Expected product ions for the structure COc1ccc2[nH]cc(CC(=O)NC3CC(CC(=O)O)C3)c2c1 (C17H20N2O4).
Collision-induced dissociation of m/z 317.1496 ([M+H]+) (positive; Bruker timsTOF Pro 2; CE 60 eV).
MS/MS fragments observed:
strong (>30%): 117.0578 [C8H7N+] 145.0527 [C9H7NO+] 160.0761 [C10H10NO+]
medium (5-30%): 78.0340 [C5H4N+] 90.0468 93.0569 [C6H7N+] 112.0769 [C6H10NO+] 121.0766 133.0652
weak (<5%): 71.0492 [C4H7O+] 130.0660 [C9H8N+] 135.0924
